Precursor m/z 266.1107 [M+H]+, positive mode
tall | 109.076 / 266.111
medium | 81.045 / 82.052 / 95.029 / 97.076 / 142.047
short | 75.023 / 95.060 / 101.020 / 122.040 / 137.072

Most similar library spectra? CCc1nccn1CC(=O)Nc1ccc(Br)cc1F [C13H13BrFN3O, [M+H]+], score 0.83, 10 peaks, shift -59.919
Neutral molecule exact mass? 265.1027
Composition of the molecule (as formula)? C13H13F2N3O
What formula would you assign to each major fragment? 142.047 C7H6F2N+, 137.072 C7H9N2O+, 109.076 C6H9N2+, 97.076 C5H9N2+, 95.029 C6H4F+, 82.052 C4H6N2+, 81.045 C4H5N2+, 75.023 C6H3+
Q: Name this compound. N-(2,5-difluorophenyl)-2-(2-ethyl-1H-imidazol-1-yl)acetamide
Identify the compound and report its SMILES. CCc1nccn1CC(=O)Nc1cc(F)ccc1F
Instrument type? Bruker timsTOF Pro 2
CE: stepped 20/40/60 eV
Collision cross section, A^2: 160.3
